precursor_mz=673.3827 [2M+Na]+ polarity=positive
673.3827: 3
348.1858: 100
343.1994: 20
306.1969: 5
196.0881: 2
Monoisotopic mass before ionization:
325.1966
Top-ranked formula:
C17H25F2N3O
Identify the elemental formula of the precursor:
C34H50F4N6NaO2+
Contained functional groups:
amide, pyrazole
SMILES:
CCC1CCC(N(C(=O)c2cnn(C)c2C(F)F)C2CC2)CC1
MS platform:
Bruker timsTOF Pro 2
CE:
20/40/60 eV combined
CCS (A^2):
259.1
